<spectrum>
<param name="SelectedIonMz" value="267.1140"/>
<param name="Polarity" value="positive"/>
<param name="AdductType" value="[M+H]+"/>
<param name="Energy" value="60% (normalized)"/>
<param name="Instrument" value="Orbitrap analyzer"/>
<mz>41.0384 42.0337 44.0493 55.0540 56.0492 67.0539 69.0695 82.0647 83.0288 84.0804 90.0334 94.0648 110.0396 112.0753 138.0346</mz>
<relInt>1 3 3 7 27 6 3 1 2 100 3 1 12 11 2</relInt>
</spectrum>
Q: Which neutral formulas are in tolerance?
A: C13H15FN2O3 (+0.2 ppm), C9H14N8S (+1.9 ppm), C7H16FN6O2P (+4.1 ppm), C16H14N2O2 (+4.5 ppm), C8H19ClN6S (-5.0 ppm); 11 CHNOPSFCl formulas within 5 ppm
Q: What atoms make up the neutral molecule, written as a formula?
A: C13H15FN2O3
Q: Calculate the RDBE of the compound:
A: 7
Q: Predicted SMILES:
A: O=C(O)C1CCCN(C(=O)Nc2ccccc2F)C1
